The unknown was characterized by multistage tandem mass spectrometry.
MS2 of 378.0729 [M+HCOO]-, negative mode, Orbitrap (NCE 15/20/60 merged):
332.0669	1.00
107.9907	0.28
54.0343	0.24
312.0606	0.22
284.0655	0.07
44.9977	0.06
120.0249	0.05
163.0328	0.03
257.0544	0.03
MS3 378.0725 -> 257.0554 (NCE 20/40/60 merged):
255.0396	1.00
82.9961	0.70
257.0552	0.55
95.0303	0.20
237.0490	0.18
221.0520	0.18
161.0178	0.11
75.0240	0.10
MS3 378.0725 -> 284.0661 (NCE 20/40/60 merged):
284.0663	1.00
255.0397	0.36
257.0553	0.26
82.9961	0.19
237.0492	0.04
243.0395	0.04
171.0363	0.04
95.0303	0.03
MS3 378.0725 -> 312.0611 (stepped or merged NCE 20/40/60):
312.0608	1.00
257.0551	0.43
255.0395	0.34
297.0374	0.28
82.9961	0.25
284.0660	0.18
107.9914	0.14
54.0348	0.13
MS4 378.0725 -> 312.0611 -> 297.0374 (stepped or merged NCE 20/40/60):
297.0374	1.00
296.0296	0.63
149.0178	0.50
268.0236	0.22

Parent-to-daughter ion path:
C17H14F2N3O3S- -(C2H3FO3)-> C15H11FN3S-
C17H14F2N3O3S- -(CH3FO2)-> C16H11FN3OS- -(CH3)-> C15H8FN3OS-
- Neutral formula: C16H13F2N3OS
- Proposed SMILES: Cn1nc(-c2cccs2)cc1C(=O)NCc1ccc(F)cc1F
